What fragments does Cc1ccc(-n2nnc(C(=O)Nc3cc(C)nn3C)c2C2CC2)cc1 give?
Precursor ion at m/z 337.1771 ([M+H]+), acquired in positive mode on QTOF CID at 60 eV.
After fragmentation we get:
	{91.0551, 60} [C7H7+]
	{110.0722, 25} [C5H8N3+]
	{115.0553, 9}
	{123.0437, 6}
	{128.0632, 13}
	{130.0668, 21}
	{138.0670, 100} [C6H8N3O+]
	{142.0677, 10}
	{143.0756, 18}
	{144.0816, 24}
	{154.0660, 31}
	{155.0714, 19}
	{156.0812, 12}
	{157.0884, 6}
	{158.0971, 22}
	{168.0794, 12}
	{169.0792, 10}
	{170.0932, 16}
	{182.0849, 7} [C12H10N2+]
